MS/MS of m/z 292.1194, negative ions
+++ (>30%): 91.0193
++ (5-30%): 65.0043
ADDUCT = [M-H]-
NEUTRAL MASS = 293.1263
CANDIDATE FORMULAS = C15H19NO5 (+1.2 ppm), C9H20N5O4P (+4.7 ppm), C13H24FNOS2 (-5.7 ppm), C15H20ClN3O (-9.6 ppm); 22 CHNOPSFCl formulas within 10 ppm
FORMULA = C15H19NO5
FRAGMENTS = 91.0193 C6H3O-
SMILES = OC(=O)CCN(CC(C)C)C(=O)c1cccc2c1OCO2
NAME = 3-[1-(1,3-dioxaindan-4-yl)-N-(2-methylpropyl)formamido]propanoic acid
INSTRUMENT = Bruker timsTOF Pro 2
COLLISION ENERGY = 60 eV
CCS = 171.0
